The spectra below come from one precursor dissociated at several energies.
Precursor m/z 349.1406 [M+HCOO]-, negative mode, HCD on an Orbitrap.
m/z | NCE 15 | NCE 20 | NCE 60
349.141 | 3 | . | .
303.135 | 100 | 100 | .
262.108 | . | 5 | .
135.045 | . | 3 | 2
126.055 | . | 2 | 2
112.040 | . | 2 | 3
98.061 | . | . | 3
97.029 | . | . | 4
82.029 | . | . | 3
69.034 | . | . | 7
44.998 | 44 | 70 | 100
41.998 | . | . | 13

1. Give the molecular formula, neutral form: C16H20N2O4
2. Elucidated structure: Cc1noc(C)c1CC(=O)NCC1(O)CCCc2occc21
